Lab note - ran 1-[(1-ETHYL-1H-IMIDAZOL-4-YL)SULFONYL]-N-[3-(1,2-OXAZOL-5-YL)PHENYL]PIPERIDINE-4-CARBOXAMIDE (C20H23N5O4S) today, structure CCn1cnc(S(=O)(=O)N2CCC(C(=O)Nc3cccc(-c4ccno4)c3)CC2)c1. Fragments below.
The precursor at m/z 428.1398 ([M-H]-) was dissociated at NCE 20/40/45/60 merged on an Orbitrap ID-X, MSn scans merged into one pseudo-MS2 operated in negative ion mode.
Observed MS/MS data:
77.9654 (50, NO2S-), 78.9733 (17, HNO2S-), 95.0614 (17, C5H7N2-), 146.0028 (36, C3H4N3O2S-), 159.0229 (17, C5H7N2O2S-), 159.0561 (32, C9H7N2O-), 174.0337 (100, C5H8N3O2S-), 428.1396 (44, C20H22N5O4S-)
